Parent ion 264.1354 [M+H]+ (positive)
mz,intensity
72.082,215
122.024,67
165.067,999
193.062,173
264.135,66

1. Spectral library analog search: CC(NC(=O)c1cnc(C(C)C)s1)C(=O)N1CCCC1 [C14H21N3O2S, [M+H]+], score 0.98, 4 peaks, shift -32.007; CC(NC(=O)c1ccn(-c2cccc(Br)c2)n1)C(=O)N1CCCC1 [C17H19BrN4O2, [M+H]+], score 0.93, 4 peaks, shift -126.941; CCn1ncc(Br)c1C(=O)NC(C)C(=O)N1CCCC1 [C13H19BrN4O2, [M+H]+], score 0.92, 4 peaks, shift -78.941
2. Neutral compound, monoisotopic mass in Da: 263.1270
3. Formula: C13H17N3O3
4. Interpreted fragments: 193.062 C9H9N2O3+; 165.067 C8H9N2O2+; 122.024 C6H4NO2+; 72.082 C4H10N+
5. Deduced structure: CC(NC(=O)c1cncc(O)c1)C(=O)N1CCCC1
6. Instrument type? Bruker timsTOF Pro 2
7. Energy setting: 20 eV
8. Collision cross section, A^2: 172.4
